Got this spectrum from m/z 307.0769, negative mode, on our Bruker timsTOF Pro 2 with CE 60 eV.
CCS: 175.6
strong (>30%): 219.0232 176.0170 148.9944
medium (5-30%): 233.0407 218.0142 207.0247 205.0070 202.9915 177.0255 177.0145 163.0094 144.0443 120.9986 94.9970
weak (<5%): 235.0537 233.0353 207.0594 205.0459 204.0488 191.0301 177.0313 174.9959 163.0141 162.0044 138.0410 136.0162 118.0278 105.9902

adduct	[M-H]-
formula	C14H16N2O4S
smiles	CC(C(=O)O)N(C)C(=O)c1ccc2c(c1)NC(=O)CCS2
